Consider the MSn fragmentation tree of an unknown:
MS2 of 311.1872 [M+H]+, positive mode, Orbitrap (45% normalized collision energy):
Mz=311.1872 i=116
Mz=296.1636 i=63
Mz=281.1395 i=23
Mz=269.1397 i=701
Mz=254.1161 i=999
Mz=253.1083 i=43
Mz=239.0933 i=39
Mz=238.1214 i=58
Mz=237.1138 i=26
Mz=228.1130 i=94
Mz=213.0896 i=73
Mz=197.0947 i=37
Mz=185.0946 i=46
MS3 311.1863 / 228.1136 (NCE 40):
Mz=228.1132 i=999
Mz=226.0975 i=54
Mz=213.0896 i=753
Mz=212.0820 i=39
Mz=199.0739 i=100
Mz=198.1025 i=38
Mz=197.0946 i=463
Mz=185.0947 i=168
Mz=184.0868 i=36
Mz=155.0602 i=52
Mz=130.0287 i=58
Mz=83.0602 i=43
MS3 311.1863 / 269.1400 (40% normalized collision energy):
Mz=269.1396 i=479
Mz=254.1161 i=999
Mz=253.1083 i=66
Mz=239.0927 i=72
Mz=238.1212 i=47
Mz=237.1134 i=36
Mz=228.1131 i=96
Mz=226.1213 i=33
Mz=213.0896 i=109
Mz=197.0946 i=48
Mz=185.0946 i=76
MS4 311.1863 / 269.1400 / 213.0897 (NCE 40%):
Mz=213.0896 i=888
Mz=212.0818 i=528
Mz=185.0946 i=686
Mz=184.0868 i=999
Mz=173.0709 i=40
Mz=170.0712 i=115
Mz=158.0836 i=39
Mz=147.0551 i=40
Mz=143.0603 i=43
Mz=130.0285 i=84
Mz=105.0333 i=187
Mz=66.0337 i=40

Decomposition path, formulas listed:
C18H23N4O+, minus C3H6 gives C15H17N4O+
Q: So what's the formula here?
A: C18H22N4O
Q: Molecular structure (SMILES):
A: COc1ccccc1-c1c(C)nn2c(NC(C)C)cc(C)nc12
